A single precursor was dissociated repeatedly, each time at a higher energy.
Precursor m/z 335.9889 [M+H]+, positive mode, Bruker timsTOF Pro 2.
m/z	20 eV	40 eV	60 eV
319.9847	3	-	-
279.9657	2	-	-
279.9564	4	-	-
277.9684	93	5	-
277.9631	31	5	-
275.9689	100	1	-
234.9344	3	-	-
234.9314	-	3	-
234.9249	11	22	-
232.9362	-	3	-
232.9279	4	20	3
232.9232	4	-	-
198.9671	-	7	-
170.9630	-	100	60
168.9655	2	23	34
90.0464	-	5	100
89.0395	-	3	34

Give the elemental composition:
C11H14BrNO4S
Structure, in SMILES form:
Cc1cc(Br)cc(S(=O)(=O)N(C)CCC(=O)O)c1
Common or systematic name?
3-(N-methyl-3-bromo-5-methylbenzenesulfonamido)propanoic acid
